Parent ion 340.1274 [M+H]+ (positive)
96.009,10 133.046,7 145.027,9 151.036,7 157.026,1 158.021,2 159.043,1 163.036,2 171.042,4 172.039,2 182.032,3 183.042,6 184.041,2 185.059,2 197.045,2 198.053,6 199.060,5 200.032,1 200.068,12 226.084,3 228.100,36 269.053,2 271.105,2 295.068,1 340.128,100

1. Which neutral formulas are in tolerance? C11H22N3O7P (+1.7 ppm), C16H16F3N3O2 (+2.0 ppm), C8H20F3N5O4S (+3.9 ppm), C9H21F4N5S2 (+7.9 ppm); 64 CHNOPSFCl formulas within 10 ppm
2. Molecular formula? C16H16F3N3O2
3. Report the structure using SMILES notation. c1(F)cc(C2C(NC(=O)c3ccon3)CCN2CC)cc(F)c1F
4. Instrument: Bruker timsTOF Pro 2
5. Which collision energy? stepped 20/40/60 eV
6. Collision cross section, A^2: 177.0
